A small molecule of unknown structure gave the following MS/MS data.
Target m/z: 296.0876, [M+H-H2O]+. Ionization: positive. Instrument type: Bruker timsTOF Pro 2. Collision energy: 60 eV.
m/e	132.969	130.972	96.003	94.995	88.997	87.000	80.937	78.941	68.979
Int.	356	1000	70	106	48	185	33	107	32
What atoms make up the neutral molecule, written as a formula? C15H20ClNO2S
Give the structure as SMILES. CN(Cc1ccc(Cl)s1)C(=O)CC1CC(O)C12CCC2
Substance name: N-[(5-chlorothiophen-2-yl)methyl]-2-{3-hydroxyspiro[3.3]heptan-1-yl}-N-methylacetamide
